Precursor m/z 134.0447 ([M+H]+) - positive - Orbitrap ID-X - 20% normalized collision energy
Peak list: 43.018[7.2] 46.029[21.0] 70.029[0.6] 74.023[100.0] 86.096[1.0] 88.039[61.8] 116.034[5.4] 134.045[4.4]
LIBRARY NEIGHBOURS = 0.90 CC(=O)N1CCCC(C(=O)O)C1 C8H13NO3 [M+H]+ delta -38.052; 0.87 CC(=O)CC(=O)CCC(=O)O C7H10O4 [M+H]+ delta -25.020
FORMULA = C4H7NO4
CLASS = Amino acids, peptides, and analogues
SMILES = NC(CC(=O)O)C(=O)O
REPORTED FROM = Caenorhabditis elegans, Homo sapiens, Escherichia coli and others
